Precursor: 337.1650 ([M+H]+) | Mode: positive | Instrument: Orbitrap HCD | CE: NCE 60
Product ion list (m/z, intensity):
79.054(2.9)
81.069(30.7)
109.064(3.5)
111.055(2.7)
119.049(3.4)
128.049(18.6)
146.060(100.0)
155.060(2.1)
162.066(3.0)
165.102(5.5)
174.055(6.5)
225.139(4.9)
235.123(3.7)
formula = C19H20N4O2
smiles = Cc1noc(C2(NC(=O)c3ccc4ccccc4n3)CCCCC2)n1
name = N-[1-(3-methyl-1,2,4-oxadiazol-5-yl)cyclohexyl]quinoline-2-carboxamide
